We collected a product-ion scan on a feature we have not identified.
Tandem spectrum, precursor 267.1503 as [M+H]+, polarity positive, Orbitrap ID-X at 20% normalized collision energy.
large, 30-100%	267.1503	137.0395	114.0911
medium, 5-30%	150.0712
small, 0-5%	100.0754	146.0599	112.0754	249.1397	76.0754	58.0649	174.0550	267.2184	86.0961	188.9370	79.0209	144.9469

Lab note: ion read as [M+H]+, so M = 267.1503 - 1.0073 = 266.1430 Da.
Mass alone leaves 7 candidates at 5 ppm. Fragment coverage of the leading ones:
C14H19FN2O2 -0.1 ppm, 98%
C9H20ClFN6 +3.1 ppm, 44%
C17H18N2O +4.2 ppm, 50%
C11H20F2N2O3 -4.4 ppm, 49%
C17H18N2O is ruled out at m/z 137.0395, a fragment that C14H19FN2O2 explains as C8H6FO+.
Of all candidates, C14H19FN2O2 explains the product ions best (-0.1 ppm, RDBE 6).
Fragment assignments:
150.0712 C9H9FN+, loss of C5H11NO2
137.0395 C8H6FO+, loss of C6H14N2O
114.0911 C6H12NO+, loss of C8H8FNO
100.0754 C5H10NO+, loss of C9H10FNO; methylene-morpholinium
Each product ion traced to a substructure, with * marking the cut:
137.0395 *C(=O)c1ccc(F)c(C)c1
114.0911 *CC1CN(C)CCO1
100.0754 *C1CN(C)CCO1
This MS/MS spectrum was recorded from Cc1cc(C(=O)NCC2CN(C)CCO2)ccc1F, which has the formula C14H19FN2O2.
A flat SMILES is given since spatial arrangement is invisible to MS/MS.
